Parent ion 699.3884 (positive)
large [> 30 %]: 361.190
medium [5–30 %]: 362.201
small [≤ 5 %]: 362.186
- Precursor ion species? [2M+Na]+
- Computed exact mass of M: 338.1994
- Elemental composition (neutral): C21H26N2O2
- Which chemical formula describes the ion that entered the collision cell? C42H52N4NaO4+
- Determine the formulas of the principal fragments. 361.190 C21H26N2NaO2+
- Instrument: Bruker timsTOF Pro 2
- Collision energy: 40 eV
- CCS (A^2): 266.4
